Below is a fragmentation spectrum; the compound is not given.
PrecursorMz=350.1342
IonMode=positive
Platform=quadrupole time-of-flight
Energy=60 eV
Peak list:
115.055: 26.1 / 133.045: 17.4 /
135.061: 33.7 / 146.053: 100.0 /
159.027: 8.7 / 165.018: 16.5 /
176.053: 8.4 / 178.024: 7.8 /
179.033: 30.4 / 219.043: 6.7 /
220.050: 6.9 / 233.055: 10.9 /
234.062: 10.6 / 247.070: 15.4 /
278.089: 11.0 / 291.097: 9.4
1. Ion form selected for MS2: [M+H]+
2. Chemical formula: C17H20FN3O2S
3. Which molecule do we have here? N-(2-{2-fluoro-4-[2-(morpholin-4-yl)-1,3-thiazol-4-yl]phenyl}ethyl)acetamide
4. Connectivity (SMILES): CC(=O)NCCc1ccc(-c2csc(N3CCOCC3)n2)cc1F
